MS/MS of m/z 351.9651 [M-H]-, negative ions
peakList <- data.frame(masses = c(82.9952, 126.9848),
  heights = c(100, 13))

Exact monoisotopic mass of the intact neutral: 352.9721. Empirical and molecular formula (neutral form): C14H12BrNO3S. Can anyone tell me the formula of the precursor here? C14H11BrNO3S-. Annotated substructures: ester, amide, benzene ring, thiophene, aryl bromide. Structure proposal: O=C(COC(=O)c1ccsc1)NCc1ccc(Br)cc1. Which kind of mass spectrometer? Orbitrap ID-X. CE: NCE 60%.
